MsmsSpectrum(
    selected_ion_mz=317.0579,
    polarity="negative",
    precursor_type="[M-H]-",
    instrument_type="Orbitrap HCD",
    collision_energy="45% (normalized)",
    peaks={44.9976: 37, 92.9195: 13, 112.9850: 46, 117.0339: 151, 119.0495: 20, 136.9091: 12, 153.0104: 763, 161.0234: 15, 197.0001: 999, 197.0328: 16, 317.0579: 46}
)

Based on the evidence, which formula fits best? C17H15ClO4
Annotation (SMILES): O=C(C=Cc1ccc(Cl)c(O)c1)OCCc1cccc(O)c1
